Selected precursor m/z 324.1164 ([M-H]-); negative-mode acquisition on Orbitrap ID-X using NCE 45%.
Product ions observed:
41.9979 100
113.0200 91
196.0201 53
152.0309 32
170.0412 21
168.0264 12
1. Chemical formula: C15H17F2N3O3
2. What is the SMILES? O=C(CNC(=O)c1ccc(F)c(F)c1)NC1CCCCNC1=O
